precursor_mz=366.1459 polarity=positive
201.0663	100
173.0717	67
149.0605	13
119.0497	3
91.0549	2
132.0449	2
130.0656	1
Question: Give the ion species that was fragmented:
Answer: [M+H]+
Question: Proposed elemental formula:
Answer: C20H19N3O4
Question: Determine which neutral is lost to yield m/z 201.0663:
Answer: C9H11NO2
Question: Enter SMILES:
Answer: O=C(CCc1nc2ccccc2c(=O)[nH]1)NCCc1ccc2c(c1)OCO2
Question: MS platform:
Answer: Bruker timsTOF Pro 2
Question: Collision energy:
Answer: 40 eV
Question: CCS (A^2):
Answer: 176.9
